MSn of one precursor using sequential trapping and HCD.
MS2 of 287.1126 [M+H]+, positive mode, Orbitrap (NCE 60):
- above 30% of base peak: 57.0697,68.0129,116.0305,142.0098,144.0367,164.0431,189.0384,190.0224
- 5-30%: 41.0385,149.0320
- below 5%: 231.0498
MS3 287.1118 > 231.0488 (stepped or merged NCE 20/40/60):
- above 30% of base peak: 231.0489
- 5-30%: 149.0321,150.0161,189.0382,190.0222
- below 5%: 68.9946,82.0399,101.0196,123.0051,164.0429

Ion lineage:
C12H14F3N4O+ -(C4H8)-> C8H6F3N4O+
1. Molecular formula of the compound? C12H13F3N4O
2. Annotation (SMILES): CCC(C)C1=NN(c2ccc(C(F)(F)F)nn2)C(=O)C1
